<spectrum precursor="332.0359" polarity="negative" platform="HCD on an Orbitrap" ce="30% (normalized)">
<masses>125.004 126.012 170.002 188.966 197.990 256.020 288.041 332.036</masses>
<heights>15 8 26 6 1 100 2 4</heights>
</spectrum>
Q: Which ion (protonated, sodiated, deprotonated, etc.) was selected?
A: [M-H]-
Q: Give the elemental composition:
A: C13H16ClNO5S
Q: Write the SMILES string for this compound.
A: COC(CS(=O)(=O)Nc1ccc(Cl)cc1C(=O)O)C1CC1
